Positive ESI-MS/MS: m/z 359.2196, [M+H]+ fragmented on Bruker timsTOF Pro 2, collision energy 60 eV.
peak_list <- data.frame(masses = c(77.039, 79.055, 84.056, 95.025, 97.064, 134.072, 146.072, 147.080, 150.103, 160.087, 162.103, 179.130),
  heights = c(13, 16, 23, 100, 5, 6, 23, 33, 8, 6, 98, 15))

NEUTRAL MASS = 358.2117
FORMULA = C18H26N6O2
PRECURSOR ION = C18H27N6O2+
FRAGMENTS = 162.103 C9H12N3+, 146.072 C8H8N3+, 95.025 C4H3N2O+, 84.056 C3H6N3+, 79.055 C6H7+
SMILES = C1(n2nccc2C(=O)NCC2CC(c3nncn3C)CC2O)CCCC1
